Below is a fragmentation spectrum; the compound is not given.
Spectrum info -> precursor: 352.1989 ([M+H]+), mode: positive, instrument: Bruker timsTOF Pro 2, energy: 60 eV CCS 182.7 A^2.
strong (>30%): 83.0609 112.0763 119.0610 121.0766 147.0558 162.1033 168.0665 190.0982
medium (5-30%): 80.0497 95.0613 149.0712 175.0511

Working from [M+H]+: M = 352.1989 - 1.0073 = 351.1916 Da.
Against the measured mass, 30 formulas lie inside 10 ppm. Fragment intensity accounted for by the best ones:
C17H21N9 -1.0 ppm, 56%
C16H25N5O4 +2.8 ppm, 97%
C14H22FN9O -4.3 ppm, 80%
C16H26ClN7 -6.3 ppm, 64%
C21H25N3O2 -8.7 ppm, 84%
In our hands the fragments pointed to C16H25N5O4: +2.8 ppm, RDBE 7.
Product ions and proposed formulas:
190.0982 C10H12N3O+, loss of C6H14N2O3
168.0665 C8H10NO3+, loss of C8H16N4O
162.1033 C9H12N3+, loss of C7H14N2O4
121.0766 C7H9N2+, loss of C9H17N3O4
119.0610 C7H7N2+, loss of C9H19N3O4
112.0763 C6H10NO+, loss of C10H16N4O3
83.0609 C4H7N2+, loss of C12H19N3O4
What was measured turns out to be COCCN1C(=O)CC(C(=O)NCC(=O)N(C)C)C1c1nccn1C, i.e. C16H25N5O4.
